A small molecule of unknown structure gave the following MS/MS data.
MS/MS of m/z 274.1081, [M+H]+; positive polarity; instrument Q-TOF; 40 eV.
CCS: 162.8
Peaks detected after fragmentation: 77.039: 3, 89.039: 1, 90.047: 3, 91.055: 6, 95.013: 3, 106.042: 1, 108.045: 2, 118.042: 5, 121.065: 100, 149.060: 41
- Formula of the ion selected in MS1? C15H16NO4+
- Peak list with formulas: 149.060 C9H9O2+, 121.065 C8H9O+, 118.042 C8H6O+, 91.055 C7H7+, 77.039 C6H5+
- Interpret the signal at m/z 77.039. C6H5+
- Notable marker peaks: 91.055 = benzyl/tropylium; 77.039 = phenyl
- What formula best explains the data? C15H15NO4
- Deduced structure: COC(=O)c1ccc(CN(C)C(=O)c2ccco2)cc1
- What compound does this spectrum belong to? methyl 4-{[1-(furan-2-yl)-N-methylformamido]methyl}benzoate
